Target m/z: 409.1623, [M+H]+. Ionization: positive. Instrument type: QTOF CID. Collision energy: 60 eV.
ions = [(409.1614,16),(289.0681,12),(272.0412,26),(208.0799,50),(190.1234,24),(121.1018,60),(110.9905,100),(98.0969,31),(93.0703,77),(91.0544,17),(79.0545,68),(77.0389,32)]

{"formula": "C20H28N2O3S2", "groups": "amide; sulfonamide; piperidine; thiophene", "smiles": "CC1CCN(S(=O)(=O)c2ccc(C(=O)N3C4CC5CC(C4)CC3C5)s2)CC1"}
